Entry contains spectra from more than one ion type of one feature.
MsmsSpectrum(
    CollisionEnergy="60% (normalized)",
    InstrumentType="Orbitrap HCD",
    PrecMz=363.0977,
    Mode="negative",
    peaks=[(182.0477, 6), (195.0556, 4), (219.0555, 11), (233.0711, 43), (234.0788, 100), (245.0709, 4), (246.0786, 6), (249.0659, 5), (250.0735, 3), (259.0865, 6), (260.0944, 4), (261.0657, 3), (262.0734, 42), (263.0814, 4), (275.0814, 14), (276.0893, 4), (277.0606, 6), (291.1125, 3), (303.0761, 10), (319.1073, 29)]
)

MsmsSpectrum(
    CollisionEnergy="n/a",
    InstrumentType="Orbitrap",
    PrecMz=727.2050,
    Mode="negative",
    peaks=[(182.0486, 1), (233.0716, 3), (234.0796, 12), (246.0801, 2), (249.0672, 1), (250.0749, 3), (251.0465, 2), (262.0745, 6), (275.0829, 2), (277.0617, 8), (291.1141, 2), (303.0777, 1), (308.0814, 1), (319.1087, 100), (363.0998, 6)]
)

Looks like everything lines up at 364.1050 from 363.0977 as [M-H]-; 364.1061 from 727.2050 as [2M-H]- neutral.
{"formula": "C20H16N2O5", "fragments": "from the [M-H]- precursor, 319.1073 C19H15N2O3-; 303.0761 C18H11N2O3-; 275.0814 C17H11N2O2-; 233.0711 C15H9N2O-; 219.0555 C14H7N2O-", "class": "Alkaloids and derivatives / Camptothecins", "smiles": "c12cc3c(nc1cccc2O)-c1cc2c(c(=O)n1C3)COC(=O)C2(O)CC", "name": "10-Hydroxycamptothecin"}
